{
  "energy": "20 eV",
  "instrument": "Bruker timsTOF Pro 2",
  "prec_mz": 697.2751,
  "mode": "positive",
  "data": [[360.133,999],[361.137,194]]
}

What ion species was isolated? [2M+Na]+
Molecule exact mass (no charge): 337.1426
What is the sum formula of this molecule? C19H19N3O3
Which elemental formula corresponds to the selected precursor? C38H38N6NaO6+
Number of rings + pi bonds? 12
